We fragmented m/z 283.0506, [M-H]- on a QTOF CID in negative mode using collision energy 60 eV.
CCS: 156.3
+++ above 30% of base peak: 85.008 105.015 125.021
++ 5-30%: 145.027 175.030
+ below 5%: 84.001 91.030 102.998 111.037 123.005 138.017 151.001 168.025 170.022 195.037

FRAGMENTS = 170.022 C8H3F3N-; 145.027 C7H4F3-; 125.021 C7H3F2-; 111.037 C5H4FN2-; 105.015 C7H2F-
FORMULA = C13H8F4N2O
GROUPS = amide, benzene ring, pyridine, aryl fluoride
SMILES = O=C(Cc1cc(F)c(F)cc1F)Nc1ccncc1F
